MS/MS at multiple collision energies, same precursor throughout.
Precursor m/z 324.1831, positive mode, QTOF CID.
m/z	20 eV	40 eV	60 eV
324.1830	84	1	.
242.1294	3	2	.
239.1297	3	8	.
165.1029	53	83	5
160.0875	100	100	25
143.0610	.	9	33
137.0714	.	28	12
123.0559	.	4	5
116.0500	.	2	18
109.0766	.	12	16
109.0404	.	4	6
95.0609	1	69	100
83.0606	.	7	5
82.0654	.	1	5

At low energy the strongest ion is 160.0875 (C9H10N3+), but at high energy 95.0609 (C5H7N2+) outgrows it.
Anyone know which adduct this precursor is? [M+H]+
Major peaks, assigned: 165.1029 C9H13N2O+, 160.0875 C9H10N3+, 143.0610 C9H7N2+, 137.0714 C7H9N2O+, 116.0500 C8H6N+, 109.0766 C6H9N2+, 95.0609 C5H7N2+
Predicted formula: C18H21N5O
SMILES: Cc1cccc2c(NC3CCCOC3c3cnn(C)c3)ncnc12
